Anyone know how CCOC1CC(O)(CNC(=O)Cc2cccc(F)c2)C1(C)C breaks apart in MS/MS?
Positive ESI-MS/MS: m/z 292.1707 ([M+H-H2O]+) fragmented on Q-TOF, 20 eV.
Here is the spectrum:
Mass: 68.0489,93.0700,95.0856,109.0456,110.0968,111.0809,128.1077,139.1117,154.0664,156.1386,218.1335,246.1287,292.1716
I(rel): 3,27,9,7,100,38,4,29,19,28,2,23,10
ion: C4H6N+,C7H9+,C7H11+,C7H6F+,C7H12N+,C7H11O+,C7H14NO+,C9H15O+,C8H9FNO+,C9H18NO+,C14H17FN+,C15H17FNO+,C17H23FNO2+
Ion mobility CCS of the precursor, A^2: 167.1
